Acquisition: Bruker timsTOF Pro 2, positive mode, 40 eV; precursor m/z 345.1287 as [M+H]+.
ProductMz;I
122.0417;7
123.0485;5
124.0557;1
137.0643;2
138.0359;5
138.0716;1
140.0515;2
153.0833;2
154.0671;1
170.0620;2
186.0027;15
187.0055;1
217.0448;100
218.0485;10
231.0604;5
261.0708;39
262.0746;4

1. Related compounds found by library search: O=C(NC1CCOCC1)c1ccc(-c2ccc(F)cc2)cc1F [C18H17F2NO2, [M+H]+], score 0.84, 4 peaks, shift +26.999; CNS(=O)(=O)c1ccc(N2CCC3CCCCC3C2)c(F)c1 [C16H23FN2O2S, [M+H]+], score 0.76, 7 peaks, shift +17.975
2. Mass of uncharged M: 344.1206
3. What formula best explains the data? C15H21FN2O4S
4. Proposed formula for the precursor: C15H22FN2O4S+
5. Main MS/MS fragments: 261.0708 C10H14FN2O3S+, 217.0448 C8H10FN2O2S+, 186.0027 C7H5FNO2S+
6. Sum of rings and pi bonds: 6
7. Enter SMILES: CNS(=O)(=O)c1ccc(N2CCOC3(CCCOC3)C2)c(F)c1
8. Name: 4-{1,8-dioxa-4-azaspiro[5.5]undecan-4-yl}-3-fluoro-N-methylbenzene-1-sulfonamide
